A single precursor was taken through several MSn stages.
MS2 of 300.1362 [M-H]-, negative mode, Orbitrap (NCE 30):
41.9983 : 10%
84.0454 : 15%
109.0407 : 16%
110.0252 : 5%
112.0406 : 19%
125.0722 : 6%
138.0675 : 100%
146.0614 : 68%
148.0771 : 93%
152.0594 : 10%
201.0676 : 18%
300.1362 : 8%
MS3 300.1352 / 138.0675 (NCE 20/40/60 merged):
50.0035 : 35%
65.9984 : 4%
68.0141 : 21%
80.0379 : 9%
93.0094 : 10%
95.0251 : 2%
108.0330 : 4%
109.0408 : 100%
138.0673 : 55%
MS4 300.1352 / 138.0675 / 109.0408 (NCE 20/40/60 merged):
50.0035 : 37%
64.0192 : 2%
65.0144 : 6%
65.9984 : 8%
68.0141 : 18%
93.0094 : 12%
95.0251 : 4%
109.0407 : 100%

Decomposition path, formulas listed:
C16H18N3O3-, minus C10H10O2 gives C6H8N3O-, minus CH3N gives C5H5N2O-
Question: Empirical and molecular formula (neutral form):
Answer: C16H19N3O3
Question: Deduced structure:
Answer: CCc1onc(C)c1NC(=O)N1CCc2ccc(O)cc2C1
